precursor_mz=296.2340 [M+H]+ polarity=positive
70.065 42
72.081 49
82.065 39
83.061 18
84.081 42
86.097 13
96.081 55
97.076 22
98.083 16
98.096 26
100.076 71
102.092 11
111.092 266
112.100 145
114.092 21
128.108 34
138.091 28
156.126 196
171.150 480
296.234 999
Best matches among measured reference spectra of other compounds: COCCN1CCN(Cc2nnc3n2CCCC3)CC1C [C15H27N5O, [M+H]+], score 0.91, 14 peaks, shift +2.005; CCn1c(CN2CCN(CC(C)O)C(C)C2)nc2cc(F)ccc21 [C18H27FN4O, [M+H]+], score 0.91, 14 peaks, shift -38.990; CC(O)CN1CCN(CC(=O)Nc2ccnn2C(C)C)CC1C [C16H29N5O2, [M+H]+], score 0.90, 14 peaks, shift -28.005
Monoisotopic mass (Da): 295.2260
Composition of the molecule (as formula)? C16H29N3O2
Which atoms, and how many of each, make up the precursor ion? C16H30N3O2+
Main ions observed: 171.150 C9H19N2O+, 156.126 C8H16N2O+, 112.100 C6H12N2+, 111.092 C6H11N2+, 100.076 C5H10NO+
The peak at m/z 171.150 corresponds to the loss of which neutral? C7H11NO
Substructures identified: alcohol, tertiary amine, piperazine
Connectivity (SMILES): CC(O)CN1CCN(Cc2ncc(C(C)(C)C)o2)CC1C
So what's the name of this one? 1-{4-[(5-tert-butyl-1,3-oxazol-2-yl)methyl]-2-methylpiperazin-1-yl}propan-2-ol
MS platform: Bruker timsTOF Pro 2
CE: stepped 20/40/60 eV
CCS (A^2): 177.2
